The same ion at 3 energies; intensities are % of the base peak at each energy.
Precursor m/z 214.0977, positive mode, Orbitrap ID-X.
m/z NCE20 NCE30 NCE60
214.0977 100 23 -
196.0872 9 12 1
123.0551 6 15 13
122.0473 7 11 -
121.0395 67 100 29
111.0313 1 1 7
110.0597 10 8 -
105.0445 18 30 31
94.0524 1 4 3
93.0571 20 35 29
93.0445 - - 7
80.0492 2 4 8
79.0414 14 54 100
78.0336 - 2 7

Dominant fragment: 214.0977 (C12H12N3O+) at low energy, 79.0414 (C5H5N+) at high energy.
{"adduct": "[M+H]+", "fragments": "196.0872 C12H10N3+, 123.0551 C6H7N2O+, 122.0473 C6H6N2O+, 121.0395 C6H5N2O+, 105.0445 C6H5N2+, 93.0571 C6H7N+, 79.0414 C5H5N+", "formula": "C12H11N3O", "smiles": "O=C(NNc1ccccc1)c1ccncc1"}
